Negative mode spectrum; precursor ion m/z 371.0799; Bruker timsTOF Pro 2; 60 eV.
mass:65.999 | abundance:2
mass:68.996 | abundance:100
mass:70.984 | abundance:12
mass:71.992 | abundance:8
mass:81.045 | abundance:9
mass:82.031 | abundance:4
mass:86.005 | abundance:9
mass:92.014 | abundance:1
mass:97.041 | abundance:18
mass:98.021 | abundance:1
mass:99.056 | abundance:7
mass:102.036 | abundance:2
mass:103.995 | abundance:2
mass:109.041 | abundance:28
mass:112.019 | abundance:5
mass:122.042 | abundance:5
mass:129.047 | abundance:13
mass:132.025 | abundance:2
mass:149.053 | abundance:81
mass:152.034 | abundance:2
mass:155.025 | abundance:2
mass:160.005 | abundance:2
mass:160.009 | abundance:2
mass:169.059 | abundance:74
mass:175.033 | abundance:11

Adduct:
[M-H]-
What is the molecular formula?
C15H15F3N4O2S
Peak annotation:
175.033 C9H7N2S-, 169.059 C5H8F3N2O-, 149.053 C5H7F2N2O-, 129.047 C5H6FN2O-, 109.041 C5H5N2O-, 97.041 C4H5N2O-, 86.005 C3HFNO-, 68.996 CF3-
Top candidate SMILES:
c1ccc(-c2nscc2NC(=O)NC(C)C(=O)NCC(F)(F)F)cc1
Known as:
2-{[(3-phenyl-1,2-thiazol-4-yl)carbamoyl]amino}-N-(2,2,2-trifluoroethyl)propanamide
